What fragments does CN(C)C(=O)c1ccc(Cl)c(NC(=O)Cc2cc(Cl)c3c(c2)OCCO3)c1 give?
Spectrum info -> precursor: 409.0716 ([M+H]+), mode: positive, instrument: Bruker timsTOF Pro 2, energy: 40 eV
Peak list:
<peak_list>
  <p mz="183.0218" ab="1.00" label="C9H8ClO2+"/>
  <p mz="328.0385" ab="0.82" label="C17H11ClNO4+"/>
  <p mz="364.0156" ab="0.39" label="C17H12Cl2NO4+"/>
  <p mz="300.0438" ab="0.23" label="C16H11ClNO3+"/>
  <p mz="199.0642" ab="0.22" label="C9H12ClN2O+"/>
  <p mz="154.0062" ab="0.17" label="C7H5ClNO+"/>
  <p mz="194.0008" ab="0.05" label="C9H5ClNO2+"/>
  <p mz="159.0326" ab="0.04"/>
  <p mz="72.0459" ab="0.03" label="C3H6NO+"/>
  <p mz="155.0271" ab="0.03" label="C8H8ClO+"/>
  <p mz="273.0558" ab="0.03"/>
  <p mz="157.0060" ab="0.02" label="C7H6ClO2+"/>
  <p mz="126.0107" ab="0.02" label="C6H5ClN+"/>
</peak_list>
Collision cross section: 199.7
